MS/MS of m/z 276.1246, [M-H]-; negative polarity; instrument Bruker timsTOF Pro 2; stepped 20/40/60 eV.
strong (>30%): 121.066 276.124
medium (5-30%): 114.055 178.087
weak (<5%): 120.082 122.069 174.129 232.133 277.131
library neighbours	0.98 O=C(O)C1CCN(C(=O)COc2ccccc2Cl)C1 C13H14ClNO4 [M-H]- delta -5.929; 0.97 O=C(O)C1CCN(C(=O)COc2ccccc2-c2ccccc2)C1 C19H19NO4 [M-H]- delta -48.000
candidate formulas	C15H19NO4 (+1.7 ppm), C12H20FNO5 (-2.4 ppm), C16H20FNS (+6.6 ppm); 15 CHNOPSFCl formulas within 10 ppm
formula	C15H19NO4
precursor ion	C15H18NO4-
smiles	Cc1cccc(C)c1OCC(=O)N1CCC(C(=O)O)C1
name	1-[2-(2,6-dimethylphenoxy)acetyl]pyrrolidine-3-carboxylic acid
